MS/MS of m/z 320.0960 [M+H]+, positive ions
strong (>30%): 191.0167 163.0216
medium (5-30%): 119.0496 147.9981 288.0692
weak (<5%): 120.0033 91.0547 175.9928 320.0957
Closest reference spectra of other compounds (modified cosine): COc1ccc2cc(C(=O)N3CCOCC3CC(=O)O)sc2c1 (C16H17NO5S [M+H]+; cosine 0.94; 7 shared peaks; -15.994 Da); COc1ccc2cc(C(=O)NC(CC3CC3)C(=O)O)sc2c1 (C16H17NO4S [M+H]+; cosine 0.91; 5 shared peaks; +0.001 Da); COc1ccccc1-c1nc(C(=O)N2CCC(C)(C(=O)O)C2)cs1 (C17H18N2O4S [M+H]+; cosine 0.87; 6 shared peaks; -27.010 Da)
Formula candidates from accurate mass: C8H19ClFN5O3S (+1.9 ppm), C16H17NO4S (+2.8 ppm), C10H18N5O3PS (+6.0 ppm), C8H16ClF2N5O4 (+8.9 ppm); 57 CHNOPSFCl formulas within 10 ppm
What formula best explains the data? C16H17NO4S
Fragment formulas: 191.0167 C10H7O2S+, 163.0216 C9H7OS+, 147.9981 C8H4OS+
What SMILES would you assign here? COC(=O)CC1(NC(=O)c2cc3ccc(OC)cc3s2)CC1
Which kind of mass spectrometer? Bruker timsTOF Pro 2
Which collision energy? 20/40/60 eV combined
Collision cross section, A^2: 174.8
